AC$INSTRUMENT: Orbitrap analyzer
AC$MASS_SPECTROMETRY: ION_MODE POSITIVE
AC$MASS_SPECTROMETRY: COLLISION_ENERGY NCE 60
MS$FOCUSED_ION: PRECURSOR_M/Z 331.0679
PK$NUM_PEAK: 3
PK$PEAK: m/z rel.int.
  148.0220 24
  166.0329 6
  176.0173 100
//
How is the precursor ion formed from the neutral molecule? [M+H]+. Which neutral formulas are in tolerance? C12H10ClF3N6 (-0.4 ppm), C15H14N4OS2 (-0.8 ppm), C10H15FO11 (+2.4 ppm), C9H17Cl2FN6S (+3.0 ppm), C12H21ClFO3PS (-4.6 ppm); 48 CHNOPSFCl formulas within 5 ppm. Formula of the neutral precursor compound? C15H14N4OS2. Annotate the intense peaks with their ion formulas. 176.0173 C9H6NOS+, 148.0220 C8H6NS+. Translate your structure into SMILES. Cc1nc2ccc(C(=O)Nc3c4c(nn3C)CSC4)cc2s1.
